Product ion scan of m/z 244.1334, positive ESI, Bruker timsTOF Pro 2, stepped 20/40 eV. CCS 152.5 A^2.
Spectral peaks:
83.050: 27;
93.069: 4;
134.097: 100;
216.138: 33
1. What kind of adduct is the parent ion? [M+H-CH3OH]+
2. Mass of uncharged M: 275.1521
3. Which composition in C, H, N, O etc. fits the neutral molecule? C16H21NO3
4. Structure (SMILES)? COC(=O)C(C)(CNC(=O)C1CC1C)c1ccccc1
5. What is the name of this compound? methyl 2-methyl-3-[(2-methylcyclopropyl)formamido]-2-phenylpropanoate
